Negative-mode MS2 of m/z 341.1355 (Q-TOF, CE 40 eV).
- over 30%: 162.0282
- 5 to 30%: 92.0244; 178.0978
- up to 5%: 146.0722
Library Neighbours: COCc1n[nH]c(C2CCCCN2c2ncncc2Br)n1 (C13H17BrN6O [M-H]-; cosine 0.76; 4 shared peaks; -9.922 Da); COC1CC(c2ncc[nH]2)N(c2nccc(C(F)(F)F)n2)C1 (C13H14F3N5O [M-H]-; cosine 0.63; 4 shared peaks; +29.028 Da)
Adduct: [M-H]-
Neutral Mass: 342.1416
Formula: C14H17F3N6O
Smiles: COCc1n[nH]c(C2CCCCN2c2nccc(C(F)(F)F)n2)n1
